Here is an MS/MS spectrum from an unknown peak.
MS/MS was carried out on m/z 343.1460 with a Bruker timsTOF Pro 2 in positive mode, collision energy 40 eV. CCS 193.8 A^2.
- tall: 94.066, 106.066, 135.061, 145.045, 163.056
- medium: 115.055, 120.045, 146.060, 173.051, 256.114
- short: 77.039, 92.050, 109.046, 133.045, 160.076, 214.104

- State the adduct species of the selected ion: [M+H]+
- Assigned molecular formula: C19H19FN2O3
- Elucidated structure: COC(=O)NCc1ccc(NC(=O)C2CC2c2cccc(F)c2)cc1
